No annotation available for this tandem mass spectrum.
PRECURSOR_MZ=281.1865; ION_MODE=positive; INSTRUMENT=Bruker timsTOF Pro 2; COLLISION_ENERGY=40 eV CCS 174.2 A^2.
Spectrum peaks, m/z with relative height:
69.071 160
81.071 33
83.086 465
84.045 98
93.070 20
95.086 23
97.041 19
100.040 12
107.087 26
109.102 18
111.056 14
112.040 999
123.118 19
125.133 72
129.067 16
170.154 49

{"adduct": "[M+H]+", "neutral_mass": "280.1787", "precursor_ion": "C15H25N2O3+", "fragments": "112.040 C5H6NO2+, 83.086 C6H11+, 69.071 C5H9+", "formula": "C15H24N2O3", "rdbe": "5", "groups": "amide, methoxy", "smiles": "COc1cc(CNC(=O)C2CC(C)CC(C)(C)C2)on1"}
